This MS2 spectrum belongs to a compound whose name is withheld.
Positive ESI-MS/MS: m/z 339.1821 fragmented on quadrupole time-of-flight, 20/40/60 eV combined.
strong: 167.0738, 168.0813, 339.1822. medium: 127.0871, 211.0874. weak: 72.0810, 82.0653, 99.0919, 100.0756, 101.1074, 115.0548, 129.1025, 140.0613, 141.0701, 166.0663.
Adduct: [M+H]+
Neutral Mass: 338.1743
Formula: C19H22N4O2
Smiles: CCN1CCN(C(=O)NCc2cccc(-c3cccnc3)c2)CC1=O
